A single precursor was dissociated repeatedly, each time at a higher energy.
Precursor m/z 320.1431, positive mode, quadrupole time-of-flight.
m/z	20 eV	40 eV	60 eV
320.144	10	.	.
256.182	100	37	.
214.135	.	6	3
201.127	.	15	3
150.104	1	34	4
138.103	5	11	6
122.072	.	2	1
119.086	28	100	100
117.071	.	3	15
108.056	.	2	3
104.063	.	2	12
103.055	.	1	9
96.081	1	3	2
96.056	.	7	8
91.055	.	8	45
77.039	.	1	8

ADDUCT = [M+H]+
FRAGMENTS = 138.103 C7H12N3+; 119.086 C9H11+; 117.071 C9H9+; 104.063 C8H8+; 91.055 C7H7+
FORMULA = C16H21N3O2S
SMILES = Cc1ccc(CS(=O)(=O)c2nnc3n2CCCCC3)cc1C
